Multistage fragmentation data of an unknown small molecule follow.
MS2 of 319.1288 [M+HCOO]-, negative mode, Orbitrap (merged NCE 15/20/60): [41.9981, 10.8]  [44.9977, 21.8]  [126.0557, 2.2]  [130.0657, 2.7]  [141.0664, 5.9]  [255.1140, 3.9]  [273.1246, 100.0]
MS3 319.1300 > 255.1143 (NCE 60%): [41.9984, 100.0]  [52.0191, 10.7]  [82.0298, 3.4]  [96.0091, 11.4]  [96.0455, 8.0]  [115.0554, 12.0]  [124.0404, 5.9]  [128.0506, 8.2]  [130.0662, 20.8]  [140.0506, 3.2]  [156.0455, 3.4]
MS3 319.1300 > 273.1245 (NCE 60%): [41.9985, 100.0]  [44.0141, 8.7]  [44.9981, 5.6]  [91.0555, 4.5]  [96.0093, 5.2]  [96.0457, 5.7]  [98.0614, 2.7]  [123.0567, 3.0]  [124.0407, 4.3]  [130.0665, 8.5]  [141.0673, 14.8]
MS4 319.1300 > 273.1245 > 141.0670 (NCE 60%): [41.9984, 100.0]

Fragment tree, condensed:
C16H19N2O5- -(CH4O3)-> C15H15N2O2-
C16H19N2O5- -(CH2O2)-> C15H17N2O3- -(C9H8O)-> C6H9N2O2-
{"formula": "C15H18N2O3", "smiles": "O=C1CC(C(=O)NC2c3ccccc3CC2O)CCN1"}
